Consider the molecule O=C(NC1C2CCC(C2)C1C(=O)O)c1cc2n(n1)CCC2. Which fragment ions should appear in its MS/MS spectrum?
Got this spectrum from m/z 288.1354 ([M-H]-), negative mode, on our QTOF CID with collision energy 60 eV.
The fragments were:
strong, over 30%: 79.0301; 107.0621. medium, 5 to 30%: 105.0445. weak, up to 5%: 65.0139; 106.0548; 150.0672.
CCS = 179.6
